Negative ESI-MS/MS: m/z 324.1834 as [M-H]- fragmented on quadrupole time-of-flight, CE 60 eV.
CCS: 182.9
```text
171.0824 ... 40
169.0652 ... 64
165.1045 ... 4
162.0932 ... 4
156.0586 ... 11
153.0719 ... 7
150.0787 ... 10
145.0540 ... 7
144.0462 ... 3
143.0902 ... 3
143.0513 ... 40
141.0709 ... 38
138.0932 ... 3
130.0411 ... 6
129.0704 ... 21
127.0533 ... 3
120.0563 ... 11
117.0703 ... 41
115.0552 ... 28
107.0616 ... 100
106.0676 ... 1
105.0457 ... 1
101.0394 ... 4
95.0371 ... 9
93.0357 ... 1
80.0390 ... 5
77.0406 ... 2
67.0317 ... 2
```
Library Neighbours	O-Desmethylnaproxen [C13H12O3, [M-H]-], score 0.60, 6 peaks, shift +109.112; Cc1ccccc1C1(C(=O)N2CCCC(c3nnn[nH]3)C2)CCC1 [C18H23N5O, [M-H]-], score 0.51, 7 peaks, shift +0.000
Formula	C18H23N5O
Smiles	O=C(N1CCCC(c2nnn[nH]2)C1)C1(Cc2ccccc2)CCC1
